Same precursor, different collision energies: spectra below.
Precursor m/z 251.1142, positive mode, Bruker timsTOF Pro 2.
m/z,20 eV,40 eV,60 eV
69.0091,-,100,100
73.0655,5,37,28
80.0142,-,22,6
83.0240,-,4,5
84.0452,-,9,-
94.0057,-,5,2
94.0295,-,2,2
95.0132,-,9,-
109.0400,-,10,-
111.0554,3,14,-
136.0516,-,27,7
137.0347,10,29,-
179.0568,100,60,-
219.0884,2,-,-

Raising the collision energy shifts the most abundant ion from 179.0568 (C7H7N4O2+) to 69.0091 (C2HN2O+).
Adduct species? [M+H]+
Annotate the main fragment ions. 179.0568 C7H7N4O2+, 111.0554 C5H7N2O+, 80.0142 C4H2NO+, 73.0655 C4H9O+, 69.0091 C2HN2O+
Elemental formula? C11H14N4O3
Connectivity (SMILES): COC(C)(C)c1noc(-c2ccc(=O)n(C)n2)n1
